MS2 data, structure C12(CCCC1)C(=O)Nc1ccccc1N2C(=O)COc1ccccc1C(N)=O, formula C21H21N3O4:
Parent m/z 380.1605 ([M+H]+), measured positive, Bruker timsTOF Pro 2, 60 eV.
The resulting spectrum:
93.034 ; intensité 11
95.050 ; intensité 17
121.029 ; intensité 100
131.061 ; intensité 13
145.076 ; intensité 9
169.076 ; intensité 8
187.123 ; intensité 9
197.109 ; intensité 8
CCS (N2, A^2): 188.2
